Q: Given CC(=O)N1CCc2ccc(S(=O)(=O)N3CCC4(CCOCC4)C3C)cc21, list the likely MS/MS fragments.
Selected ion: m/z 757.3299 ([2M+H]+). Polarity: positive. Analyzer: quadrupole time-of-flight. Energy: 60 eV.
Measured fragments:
379.1688 / 29; 253.0642 / 100; 241.0635 / 36; 224.0380 / 83;
160.0762 / 38; 121.1019 / 14; 95.0858 / 17; 93.0701 / 9
